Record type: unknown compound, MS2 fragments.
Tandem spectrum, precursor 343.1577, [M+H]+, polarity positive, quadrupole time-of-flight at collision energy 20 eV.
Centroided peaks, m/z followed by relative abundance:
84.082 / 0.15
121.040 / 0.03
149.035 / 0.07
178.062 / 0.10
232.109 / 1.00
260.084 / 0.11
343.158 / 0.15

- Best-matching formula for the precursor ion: C18H20FN4O2+
- Propose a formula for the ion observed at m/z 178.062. C8H8N3O2+
- What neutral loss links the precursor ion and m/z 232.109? C6H6FN
- Formula: C18H19FN4O2
- Unsaturation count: 11
- Which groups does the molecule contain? amide, aniline nitrogen, benzene ring, pyridine, piperidine, aryl fluoride
- Annotation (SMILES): NC(=O)c1ccc(C(=O)N2CCC(Nc3ccccc3F)CC2)nc1
